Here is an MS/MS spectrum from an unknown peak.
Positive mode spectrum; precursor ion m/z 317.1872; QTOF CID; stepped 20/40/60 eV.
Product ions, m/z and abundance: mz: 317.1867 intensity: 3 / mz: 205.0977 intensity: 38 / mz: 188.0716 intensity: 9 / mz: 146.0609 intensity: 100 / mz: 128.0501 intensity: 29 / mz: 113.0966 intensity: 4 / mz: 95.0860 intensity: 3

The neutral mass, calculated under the [M+H]+ assumption, is 317.1872 - 1.0073 = 316.1799 Da.
A 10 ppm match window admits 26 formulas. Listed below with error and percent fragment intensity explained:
C9H26FN6O3P +3.5 ppm, 62%
C18H24N2O3 +3.9 ppm, 100%
C15H26ClFN4 -9.7 ppm, 56%
With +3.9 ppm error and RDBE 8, C18H24N2O3 fits the fragments better than the alternatives.
Can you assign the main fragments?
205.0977 C11H13N2O2+, loss of C7H12O
188.0716 C11H10NO2+, loss of C7H15NO
146.0609 C9H8NO+, loss of C9H17NO2
128.0501 C9H6N+, loss of C9H19NO3
113.0966 C7H13O+, loss of C11H12N2O2
Formula C18H24N2O3 - structure CCC1(NC(=O)CC2CC(=O)Nc3ccccc32)CCOCC1.
